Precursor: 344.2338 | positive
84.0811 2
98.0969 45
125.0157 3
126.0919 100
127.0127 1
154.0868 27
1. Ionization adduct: [M+H]+
2. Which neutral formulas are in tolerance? C15H32F3N3S (-1.1 ppm), C20H29N3O2 (+1.6 ppm), C10H27F2N9O2 (+2.8 ppm); 21 CHNOPSFCl formulas within 10 ppm
3. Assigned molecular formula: C20H29N3O2
4. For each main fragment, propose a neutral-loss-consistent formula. 154.0868 C8H12NO2+; 126.0919 C7H12NO+; 98.0969 C6H12N+
5. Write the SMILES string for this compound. Cc1ccccc1NC1CCN(C(=O)CN2CCCCCC2=O)CC1
6. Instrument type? Bruker timsTOF Pro 2
7. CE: 40 eV
8. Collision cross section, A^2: 178.2
